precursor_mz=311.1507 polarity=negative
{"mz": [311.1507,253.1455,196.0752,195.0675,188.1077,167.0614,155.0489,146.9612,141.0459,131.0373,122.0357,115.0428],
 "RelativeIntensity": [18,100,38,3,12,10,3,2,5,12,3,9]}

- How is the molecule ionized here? [M-H]-
- exact_mass_neutral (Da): 312.1586
- MolecularFormula: C17H20N4O2
- Assign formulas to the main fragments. 253.1455 C15H17N4-; 188.1077 C12H14NO-; 141.0459 C9H5N2-; 122.0357 C5H4N3O-; 115.0428 C8H5N-
- Loss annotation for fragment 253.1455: C2H2O2
- What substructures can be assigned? amide, benzene ring, indole, pyrazole
- Inferred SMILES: CC(C)Cn1ccc2c(OCC(=O)Nc3ccn[nH]3)cccc21
- So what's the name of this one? 2-((1-isobutyl-1H-indol-4-yl)oxy)-N-(1H-pyrazol-3-yl)acetamide
- Instrument: Orbitrap ID-X, MSn scans merged into one pseudo-MS2
- Collision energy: stepped or merged NCE 20/30/40/60
